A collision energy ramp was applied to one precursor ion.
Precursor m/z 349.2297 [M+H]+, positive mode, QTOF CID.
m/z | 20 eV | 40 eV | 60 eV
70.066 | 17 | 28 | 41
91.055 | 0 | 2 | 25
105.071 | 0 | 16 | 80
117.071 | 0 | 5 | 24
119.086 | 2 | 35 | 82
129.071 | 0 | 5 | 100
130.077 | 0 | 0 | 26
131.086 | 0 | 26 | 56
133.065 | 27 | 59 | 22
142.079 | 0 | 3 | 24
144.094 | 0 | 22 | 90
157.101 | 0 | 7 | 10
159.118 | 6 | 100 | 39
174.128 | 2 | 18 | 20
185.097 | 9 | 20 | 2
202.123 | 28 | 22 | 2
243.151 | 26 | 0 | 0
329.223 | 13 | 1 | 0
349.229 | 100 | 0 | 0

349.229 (C20H30FN2O2+) is most intense at low collision energy but is overtaken by 129.071 (C7H10FO+) at high collision energy.
1. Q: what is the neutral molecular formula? C20H29FN2O2
2. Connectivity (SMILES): Cc1cccc(C)c1C1CCCN1C(=O)NCC1(CF)CCOCC1
3. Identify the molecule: 2-(2,6-dimethylphenyl)-N-{[4-(fluoromethyl)oxan-4-yl]methyl}pyrrolidine-1-carboxamide
